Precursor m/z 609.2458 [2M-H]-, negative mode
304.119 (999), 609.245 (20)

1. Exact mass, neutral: 305.1263
2. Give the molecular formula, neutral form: C16H19NO5
3. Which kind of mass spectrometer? Bruker timsTOF Pro 2
4. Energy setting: 20 eV
5. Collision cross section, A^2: 257.6
